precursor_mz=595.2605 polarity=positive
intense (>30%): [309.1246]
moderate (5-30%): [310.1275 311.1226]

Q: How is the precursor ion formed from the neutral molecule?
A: [2M+Na]+
Q: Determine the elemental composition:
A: C13H22N2O3S
Q: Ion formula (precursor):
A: C26H44N4NaO6S2+
Q: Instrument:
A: Bruker timsTOF Pro 2
Q: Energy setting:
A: 40 eV
Q: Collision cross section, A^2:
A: 230.3
